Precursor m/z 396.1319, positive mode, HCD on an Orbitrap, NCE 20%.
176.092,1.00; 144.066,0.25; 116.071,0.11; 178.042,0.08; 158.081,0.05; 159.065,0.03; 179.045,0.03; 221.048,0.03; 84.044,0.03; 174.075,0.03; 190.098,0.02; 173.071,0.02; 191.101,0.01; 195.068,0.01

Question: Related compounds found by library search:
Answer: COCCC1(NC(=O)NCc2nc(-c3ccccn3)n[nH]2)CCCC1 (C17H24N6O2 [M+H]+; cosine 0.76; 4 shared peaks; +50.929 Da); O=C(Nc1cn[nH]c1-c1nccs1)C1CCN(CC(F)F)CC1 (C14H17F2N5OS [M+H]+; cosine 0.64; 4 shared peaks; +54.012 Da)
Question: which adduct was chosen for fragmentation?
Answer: [M+H]+
Question: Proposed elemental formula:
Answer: C18H22ClN3O5
Question: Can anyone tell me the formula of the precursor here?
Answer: C18H23ClN3O5+
Question: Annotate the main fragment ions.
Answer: 221.048 C11H10ClN2O+; 179.045 C8H7N2O3+; 178.042 C10H9ClN+; 176.092 C7H14NO4+; 159.065 C7H11O4+; 158.081 C7H12NO3+; 144.066 C6H10NO3+; 116.071 C5H10NO2+
Question: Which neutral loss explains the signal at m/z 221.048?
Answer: C7H13NO4
Question: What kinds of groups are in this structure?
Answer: ester, methoxy, urea, benzene ring, indole, aryl chloride
Question: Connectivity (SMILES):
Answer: c1cc(Cl)cc2c(CCNC(=O)NC(CCC(=O)OC)C(=O)OC)c[nH]c12
